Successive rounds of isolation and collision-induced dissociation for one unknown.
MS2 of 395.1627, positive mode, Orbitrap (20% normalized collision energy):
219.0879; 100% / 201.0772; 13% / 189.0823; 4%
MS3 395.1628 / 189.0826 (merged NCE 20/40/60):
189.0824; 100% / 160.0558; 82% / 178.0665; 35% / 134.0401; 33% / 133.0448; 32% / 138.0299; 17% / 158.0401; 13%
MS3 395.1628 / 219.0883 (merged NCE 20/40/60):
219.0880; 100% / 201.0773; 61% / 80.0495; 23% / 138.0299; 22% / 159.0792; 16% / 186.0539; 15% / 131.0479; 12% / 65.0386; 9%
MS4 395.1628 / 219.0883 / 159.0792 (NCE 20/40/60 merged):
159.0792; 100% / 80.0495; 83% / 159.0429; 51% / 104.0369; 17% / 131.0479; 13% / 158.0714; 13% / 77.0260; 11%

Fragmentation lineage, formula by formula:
C20H20FN6O2+, minus C9H10N4O2 gives C11H10FN2+
C20H20FN6O2+, minus C10H9FN2 gives C10H11N4O2+, minus CH2NO2 gives C9H9N3+
ADDUCT: [M+H]+
FORMULA: C20H19FN6O2
CLASS: Quinolines and derivatives / Haloquinolines
NAME: Nanatinostat
SMILES: O=C(NO)c1cnc(N2CC3C(C2)C3NCc2ccc3cc(F)ccc3n2)nc1
